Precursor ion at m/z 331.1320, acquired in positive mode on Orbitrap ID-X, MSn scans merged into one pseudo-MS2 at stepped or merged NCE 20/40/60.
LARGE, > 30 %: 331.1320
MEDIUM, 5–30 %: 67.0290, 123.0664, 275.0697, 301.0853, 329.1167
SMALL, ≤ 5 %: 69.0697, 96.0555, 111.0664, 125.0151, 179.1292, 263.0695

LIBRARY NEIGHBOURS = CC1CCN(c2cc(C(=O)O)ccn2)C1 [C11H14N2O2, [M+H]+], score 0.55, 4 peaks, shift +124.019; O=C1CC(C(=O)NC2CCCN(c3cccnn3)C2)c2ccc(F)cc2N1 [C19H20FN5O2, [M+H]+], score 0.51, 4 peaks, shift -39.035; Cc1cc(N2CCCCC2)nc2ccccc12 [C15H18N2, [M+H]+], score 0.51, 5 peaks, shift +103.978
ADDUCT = [M+H]+
CANDIDATE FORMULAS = C17H19ClN4O (0.0 ppm), C14H28ClFOS2 (-2.1 ppm), C13H20FN4O3P (-3.0 ppm), C20H17F3O (+4.8 ppm); 31 CHNOPSFCl formulas within 5 ppm
FORMULA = C17H19ClN4O
PRECURSOR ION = C17H20ClN4O+
DIAGNOSTIC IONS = 125.0151 = chlorobenzyl
GROUPS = amide, benzene ring, piperidine, pyrimidine, aryl chloride
SMILES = C1CCCCN1c1ncc(NC(=O)Cc2ccc(Cl)cc2)cn1
NAME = 2-(4-CHLOROPHENYL)-N-[2-(PIPERIDIN-1-YL)PYRIMIDIN-5-YL]ACETAMIDE
